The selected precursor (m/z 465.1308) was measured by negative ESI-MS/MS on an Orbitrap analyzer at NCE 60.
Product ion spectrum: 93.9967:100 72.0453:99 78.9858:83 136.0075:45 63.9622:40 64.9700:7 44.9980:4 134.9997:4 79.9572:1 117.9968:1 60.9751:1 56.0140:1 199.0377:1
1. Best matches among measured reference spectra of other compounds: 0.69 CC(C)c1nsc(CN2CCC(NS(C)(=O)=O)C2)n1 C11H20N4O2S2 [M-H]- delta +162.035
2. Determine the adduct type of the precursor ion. [M+HCOO]-
3. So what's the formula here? C18H23F3N2O4S
4. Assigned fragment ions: 136.0075 C3H6NO3S-; 93.9967 CH4NO2S-; 78.9858 CH3O2S-; 72.0453 C3H6NO-; 63.9622 O2S-
5. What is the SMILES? CNC(=O)CS(=O)(=O)C1CCN(C(=O)CCc2ccc(C(F)(F)F)cc2)CC1
